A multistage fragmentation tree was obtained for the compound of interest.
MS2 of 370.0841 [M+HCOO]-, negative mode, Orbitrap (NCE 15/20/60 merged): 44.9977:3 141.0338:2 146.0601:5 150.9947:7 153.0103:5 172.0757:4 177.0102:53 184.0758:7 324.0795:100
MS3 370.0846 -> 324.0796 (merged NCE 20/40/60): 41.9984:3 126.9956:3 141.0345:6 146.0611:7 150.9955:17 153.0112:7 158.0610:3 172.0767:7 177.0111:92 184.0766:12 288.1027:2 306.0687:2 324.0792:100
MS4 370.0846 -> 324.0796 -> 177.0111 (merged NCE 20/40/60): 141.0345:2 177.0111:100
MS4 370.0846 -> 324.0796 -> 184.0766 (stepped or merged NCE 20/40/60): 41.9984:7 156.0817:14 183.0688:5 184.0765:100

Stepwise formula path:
C20H17ClNO4- -(CH2O2)-> C19H15ClNO2- -(C9H9NO)-> C10H6ClO-
C20H17ClNO4- -(CH2O2)-> C19H15ClNO2- -(C7H5ClO)-> C12H10NO-
Question: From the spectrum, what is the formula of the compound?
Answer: C19H16ClNO2
Question: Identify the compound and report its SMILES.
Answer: Cc1cccc(C)c1NC(=O)C1=Cc2cc(Cl)ccc2OC=C1
